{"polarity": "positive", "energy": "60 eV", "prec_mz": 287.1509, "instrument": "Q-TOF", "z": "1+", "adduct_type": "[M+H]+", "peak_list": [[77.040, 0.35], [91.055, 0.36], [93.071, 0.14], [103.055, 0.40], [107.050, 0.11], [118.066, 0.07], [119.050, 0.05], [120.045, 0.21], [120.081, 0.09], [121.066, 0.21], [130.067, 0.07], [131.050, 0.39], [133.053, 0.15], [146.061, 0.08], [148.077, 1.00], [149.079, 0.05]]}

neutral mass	286.1430
fragments	148.077 C9H10NO+, 133.053 C6H5N4+, 131.050 C9H7O+, 121.066 C8H9O+, 120.045 C7H6NO+, 103.055 C8H7+, 91.055 C7H7+, 77.040 C6H5+
formula	C15H18N4O2
rdbe	9
groups	amide; secondary amine; benzene ring; pyrazole
smiles	C1COc2ccccc2C(C(=O)Nc2cnn(CC)c2)N1
